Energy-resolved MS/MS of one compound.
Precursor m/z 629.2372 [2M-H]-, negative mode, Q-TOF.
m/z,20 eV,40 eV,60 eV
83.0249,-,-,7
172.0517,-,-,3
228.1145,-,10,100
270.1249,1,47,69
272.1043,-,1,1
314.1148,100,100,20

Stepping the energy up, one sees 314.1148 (C16H16N3O4-) lose its lead to 228.1145 (C13H14N3O-).
1. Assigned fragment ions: 314.1148 C16H16N3O4-, 270.1249 C15H16N3O2-, 228.1145 C13H14N3O-
2. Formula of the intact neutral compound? C16H17N3O4
3. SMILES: Cc1nc(-c2cccc(C(=O)N3CCCC(C(=O)O)C3)c2)no1
